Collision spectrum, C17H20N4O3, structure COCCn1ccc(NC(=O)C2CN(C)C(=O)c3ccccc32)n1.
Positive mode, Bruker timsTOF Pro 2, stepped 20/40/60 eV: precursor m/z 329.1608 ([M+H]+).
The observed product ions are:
mass_to_charge = { 286.120, 226.098, 200.083, 160.077, 145.029, 89.039, 254.093, 258.124, 228.078, 329.162 };
relInt = { 100, 7, 6, 5, 5, 4, 4, 4, 3, 3 };
ion = ["C15H16N3O3+", "C13H12N3O+", "C11H10N3O+", "C10H10NO+", "C9H5O2+", "C7H5+", "C14H12N3O2+", "C14H16N3O2+", "C12H10N3O2+", "C17H21N4O3+"]
Collision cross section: 175.8
